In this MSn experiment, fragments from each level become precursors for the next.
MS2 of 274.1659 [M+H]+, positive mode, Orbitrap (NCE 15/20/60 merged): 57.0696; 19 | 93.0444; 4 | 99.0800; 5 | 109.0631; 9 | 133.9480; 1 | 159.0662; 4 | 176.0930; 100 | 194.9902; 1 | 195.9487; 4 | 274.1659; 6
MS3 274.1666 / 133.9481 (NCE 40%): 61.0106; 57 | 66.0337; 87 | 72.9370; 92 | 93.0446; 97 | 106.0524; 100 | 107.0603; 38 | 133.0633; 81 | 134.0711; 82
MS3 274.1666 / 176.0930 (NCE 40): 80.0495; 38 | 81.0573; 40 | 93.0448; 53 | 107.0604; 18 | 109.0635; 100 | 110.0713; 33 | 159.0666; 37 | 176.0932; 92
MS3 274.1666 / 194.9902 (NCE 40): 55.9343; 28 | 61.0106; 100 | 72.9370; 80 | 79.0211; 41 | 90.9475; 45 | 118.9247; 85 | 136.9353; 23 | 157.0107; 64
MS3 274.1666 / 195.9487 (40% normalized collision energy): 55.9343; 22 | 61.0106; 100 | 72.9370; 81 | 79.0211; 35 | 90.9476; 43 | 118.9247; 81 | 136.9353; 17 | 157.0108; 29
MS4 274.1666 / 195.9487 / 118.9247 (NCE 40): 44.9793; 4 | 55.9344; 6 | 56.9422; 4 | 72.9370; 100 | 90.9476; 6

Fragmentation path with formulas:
C14H20N5O+, minus C6H10O gives C8H10N5+
Formula: C14H19N5O
Smiles: Cc1ccc(-n2nccc2NC(=O)CC(C)(C)C)nn1
